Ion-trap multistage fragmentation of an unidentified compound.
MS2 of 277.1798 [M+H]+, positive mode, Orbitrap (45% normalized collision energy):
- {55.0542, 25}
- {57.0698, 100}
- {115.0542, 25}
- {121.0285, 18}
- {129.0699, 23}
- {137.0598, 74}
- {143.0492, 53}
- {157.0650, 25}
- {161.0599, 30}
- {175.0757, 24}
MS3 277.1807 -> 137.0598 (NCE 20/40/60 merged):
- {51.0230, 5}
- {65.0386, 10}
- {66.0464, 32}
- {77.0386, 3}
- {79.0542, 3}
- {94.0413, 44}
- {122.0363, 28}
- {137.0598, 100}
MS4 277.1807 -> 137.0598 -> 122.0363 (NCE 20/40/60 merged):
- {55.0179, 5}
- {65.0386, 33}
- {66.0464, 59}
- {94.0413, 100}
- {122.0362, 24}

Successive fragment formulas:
C17H25O3+ -(C9H16O)-> C8H9O2+ -(CH3)-> C7H6O2+
Provide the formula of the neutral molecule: C17H24O3
Structure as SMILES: CCCCCCCC(=O)C=Cc1ccc(O)c(OC)c1
